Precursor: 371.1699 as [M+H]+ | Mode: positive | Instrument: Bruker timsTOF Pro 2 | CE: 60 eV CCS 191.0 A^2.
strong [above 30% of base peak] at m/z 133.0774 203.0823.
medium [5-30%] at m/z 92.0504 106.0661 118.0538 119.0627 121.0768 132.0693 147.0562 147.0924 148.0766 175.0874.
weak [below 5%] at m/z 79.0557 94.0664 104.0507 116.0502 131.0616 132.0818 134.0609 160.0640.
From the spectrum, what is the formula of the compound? C17H21F3N4O2
Can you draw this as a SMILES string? CN1CCC(=O)Nc2cc(C(=O)N3CCN(CC(F)(F)F)CC3)ccc21
